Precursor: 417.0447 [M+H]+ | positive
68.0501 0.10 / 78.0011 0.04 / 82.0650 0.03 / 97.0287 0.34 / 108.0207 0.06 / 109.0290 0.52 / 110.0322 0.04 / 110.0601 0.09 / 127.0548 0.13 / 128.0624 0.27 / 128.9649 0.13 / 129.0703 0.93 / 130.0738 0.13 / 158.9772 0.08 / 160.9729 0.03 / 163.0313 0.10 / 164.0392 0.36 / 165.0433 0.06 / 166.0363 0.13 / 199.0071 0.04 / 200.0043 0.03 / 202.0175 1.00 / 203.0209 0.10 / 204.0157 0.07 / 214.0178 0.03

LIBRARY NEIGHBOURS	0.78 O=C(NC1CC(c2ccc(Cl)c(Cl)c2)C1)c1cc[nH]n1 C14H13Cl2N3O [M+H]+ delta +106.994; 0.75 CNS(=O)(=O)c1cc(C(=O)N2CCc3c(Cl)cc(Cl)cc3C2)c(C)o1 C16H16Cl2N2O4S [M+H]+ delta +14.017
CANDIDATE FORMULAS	C11H22ClFO9S2 (-0.9 ppm), C17H18Cl2N2O4S (+2.4 ppm), C11H16F4O10S (-6.3 ppm); 309 CHNOPSFCl formulas within 10 ppm
FORMULA	C17H18Cl2N2O4S
SMILES	CNS(=O)(=O)c1cc(C(=O)N2CCc3c(Cl)cc(Cl)cc3C2C)c(C)o1
INSTRUMENT	Bruker timsTOF Pro 2
COLLISION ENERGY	60 eV
CCS	201.8
